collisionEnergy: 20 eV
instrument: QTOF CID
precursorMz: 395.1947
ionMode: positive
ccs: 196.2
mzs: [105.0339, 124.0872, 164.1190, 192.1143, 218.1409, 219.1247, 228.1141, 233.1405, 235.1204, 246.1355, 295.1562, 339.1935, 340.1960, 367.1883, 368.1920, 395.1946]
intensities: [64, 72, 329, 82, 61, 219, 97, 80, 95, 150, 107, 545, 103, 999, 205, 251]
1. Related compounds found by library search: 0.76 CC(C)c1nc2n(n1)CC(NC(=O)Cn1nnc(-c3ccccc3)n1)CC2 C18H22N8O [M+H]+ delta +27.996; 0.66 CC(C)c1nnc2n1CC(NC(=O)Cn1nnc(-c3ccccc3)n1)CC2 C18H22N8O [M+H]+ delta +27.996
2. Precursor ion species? [M+H]+
3. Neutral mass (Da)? 394.1866
4. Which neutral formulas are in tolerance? C19H22N8O2 (+2.2 ppm), C11H23F5N8O2 (+2.6 ppm), C26H28ClF (+2.7 ppm); 92 CHNOPSFCl formulas within 10 ppm
5. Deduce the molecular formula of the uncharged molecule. C19H22N8O2
6. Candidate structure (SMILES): CCn1nccc1N1CCCC(NC(=O)Cn2nnc(-c3ccccc3)n2)C1=O
